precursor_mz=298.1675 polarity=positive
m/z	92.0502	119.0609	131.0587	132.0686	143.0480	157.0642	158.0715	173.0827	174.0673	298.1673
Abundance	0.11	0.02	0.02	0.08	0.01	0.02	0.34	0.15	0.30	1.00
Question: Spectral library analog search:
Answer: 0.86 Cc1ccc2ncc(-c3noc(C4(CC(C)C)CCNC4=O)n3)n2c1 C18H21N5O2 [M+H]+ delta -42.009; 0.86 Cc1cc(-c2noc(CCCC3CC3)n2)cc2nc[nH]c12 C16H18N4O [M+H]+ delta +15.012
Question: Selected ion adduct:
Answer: [M+H]+
Question: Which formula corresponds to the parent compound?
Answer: C16H19N5O
Question: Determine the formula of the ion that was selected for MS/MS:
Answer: C16H20N5O+
Question: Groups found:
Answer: primary amine, pyridine, imidazole
Question: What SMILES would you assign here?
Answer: Cc1ccc2ncc(-c3noc(C4CCCC(N)C4)n3)n2c1
Question: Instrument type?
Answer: Bruker timsTOF Pro 2
Question: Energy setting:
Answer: stepped 20/40/60 eV
